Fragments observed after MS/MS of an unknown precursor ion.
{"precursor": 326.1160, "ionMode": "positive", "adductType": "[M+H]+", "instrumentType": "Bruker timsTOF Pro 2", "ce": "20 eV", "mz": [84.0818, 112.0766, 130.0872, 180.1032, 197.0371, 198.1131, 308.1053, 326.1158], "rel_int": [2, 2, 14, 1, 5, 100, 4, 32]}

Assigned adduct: [M+H]+. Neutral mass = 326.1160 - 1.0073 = 325.1087 Da.
Formula: C16H20ClNO4, +2.0 ppm, RDBE 7 (one of 54 candidates at 10 ppm).
Product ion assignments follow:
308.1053 C16H19ClNO3+, loss of water (H2O)
198.1131 C10H16NO3+, loss of C6H5ClO
197.0371 C10H10ClO2+, loss of C6H11NO2
130.0872 C6H12NO2+, loss of C10H9ClO2
Here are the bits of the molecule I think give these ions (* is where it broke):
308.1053 *C(=O)C1CCCN(C(=O)CCCOc2ccccc2Cl)C1
198.1131 *CCCC(=O)N1CCCC(C(=O)O)C1
197.0371 *C(=O)CCCOc1ccccc1Cl
130.0872 *N1CCCC(C(=O)O)C1
So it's O=C(O)C1CCCN(C(=O)CCCOc2ccccc2Cl)C1, which fits C16H20ClNO4.
